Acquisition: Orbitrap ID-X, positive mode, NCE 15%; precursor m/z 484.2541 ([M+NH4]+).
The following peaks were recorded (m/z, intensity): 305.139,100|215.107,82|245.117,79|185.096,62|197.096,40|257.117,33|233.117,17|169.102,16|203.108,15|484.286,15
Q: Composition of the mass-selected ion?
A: C24H38NO9+
Q: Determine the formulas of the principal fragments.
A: 305.139 C17H21O5+, 245.117 C15H17O3+, 215.107 C14H15O2+
Q: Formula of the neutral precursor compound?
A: C24H34O9
Q: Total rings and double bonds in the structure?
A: 8
Q: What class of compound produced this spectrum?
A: Sesquiterpenoids
Q: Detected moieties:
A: ester; alcohol; epoxide
Q: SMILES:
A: C12OC3C=C(C)C(OC(=O)CC(C)C)CC3(COC(C)=O)C(C)(C(OC(C)=O)C1O)C21CO1
Q: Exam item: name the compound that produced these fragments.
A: T-2 TOXIN
